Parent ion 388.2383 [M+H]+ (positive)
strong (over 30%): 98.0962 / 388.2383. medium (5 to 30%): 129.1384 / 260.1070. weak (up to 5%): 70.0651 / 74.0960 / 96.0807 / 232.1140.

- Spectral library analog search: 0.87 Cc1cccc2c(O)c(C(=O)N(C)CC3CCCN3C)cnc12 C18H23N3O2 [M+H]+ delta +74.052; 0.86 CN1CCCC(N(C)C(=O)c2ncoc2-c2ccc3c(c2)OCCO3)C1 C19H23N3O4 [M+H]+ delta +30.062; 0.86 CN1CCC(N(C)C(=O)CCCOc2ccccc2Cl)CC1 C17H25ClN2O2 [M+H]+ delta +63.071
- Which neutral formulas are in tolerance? C25H29N3O (-0.1 ppm), C19H34ClF4N (-1.5 ppm), C12H28F3N9O2 (-2.0 ppm), C11H34N9O2PS (+4.2 ppm); 23 CHNOPSFCl formulas within 5 ppm
- What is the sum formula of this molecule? C25H29N3O
- Structure, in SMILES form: Cc1nc2ccccc2c(-c2ccccc2)c1CC(=O)N(C)C1CCN(C)CC1
- MS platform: Orbitrap ID-X
- CE: 20% (normalized)
